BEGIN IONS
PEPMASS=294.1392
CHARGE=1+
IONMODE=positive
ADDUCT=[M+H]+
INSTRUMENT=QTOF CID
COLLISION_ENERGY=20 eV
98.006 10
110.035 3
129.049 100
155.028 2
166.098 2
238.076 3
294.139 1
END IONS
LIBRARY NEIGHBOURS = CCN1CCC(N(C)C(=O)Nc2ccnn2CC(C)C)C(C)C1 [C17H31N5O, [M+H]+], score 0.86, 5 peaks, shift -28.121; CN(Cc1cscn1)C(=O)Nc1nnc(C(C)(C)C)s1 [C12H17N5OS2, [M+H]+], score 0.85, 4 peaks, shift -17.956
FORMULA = C13H19N5OS
FRAGMENTS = 129.049 C5H9N2S+; 110.035 C4H4N3O+; 98.006 C4H4NS+
RDBE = 7
SMILES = CN(Cc1cscn1)C(=O)Nc1cnn(C(C)(C)C)c1
